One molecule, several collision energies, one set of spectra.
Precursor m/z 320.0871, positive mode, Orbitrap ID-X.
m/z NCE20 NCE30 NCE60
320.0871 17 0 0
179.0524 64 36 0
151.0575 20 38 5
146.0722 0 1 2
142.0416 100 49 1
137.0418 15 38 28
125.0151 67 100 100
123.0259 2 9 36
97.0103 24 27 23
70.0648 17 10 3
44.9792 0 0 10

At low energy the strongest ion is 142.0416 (C7H9ClN+), but at high energy 125.0151 (C7H6Cl+) outgrows it.
Q: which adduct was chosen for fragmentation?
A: [M+H]+
Q: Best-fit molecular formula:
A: C17H18ClNOS
Q: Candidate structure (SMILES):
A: Cc1ccc(SCCC(=O)NCc2ccccc2Cl)cc1
